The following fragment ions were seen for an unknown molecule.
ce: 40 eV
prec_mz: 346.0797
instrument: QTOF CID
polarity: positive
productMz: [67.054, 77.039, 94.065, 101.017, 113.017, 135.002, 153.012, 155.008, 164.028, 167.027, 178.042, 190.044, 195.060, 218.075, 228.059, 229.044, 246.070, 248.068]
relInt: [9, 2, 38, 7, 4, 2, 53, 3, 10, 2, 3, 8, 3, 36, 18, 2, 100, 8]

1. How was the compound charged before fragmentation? [M+H]+
2. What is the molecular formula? C15H15N5OS2
3. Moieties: amide, piperidine, thiophene, thiazole, pyrimidine
4. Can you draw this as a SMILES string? O=C(Nc1nccs1)C1CCCN(c2ncnc3sccc23)C1
